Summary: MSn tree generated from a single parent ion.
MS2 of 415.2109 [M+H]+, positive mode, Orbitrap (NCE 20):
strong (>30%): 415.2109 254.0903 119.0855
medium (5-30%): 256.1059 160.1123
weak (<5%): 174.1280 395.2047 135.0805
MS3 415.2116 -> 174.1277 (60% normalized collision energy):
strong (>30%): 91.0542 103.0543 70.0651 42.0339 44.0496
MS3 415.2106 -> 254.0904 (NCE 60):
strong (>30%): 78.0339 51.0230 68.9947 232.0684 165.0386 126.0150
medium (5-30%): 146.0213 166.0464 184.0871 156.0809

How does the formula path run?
C23H26F3N4+ -(C11H10F3N3)-> C12H16N+
C23H26F3N4+ -(C11H15N)-> C12H11F3N3+
Formula: C23H25F3N4
Smiles: FC(F)(F)c1c(CN2CCC(c3ccccc3)CC2)ccn2c(CC3CC3)nnc12
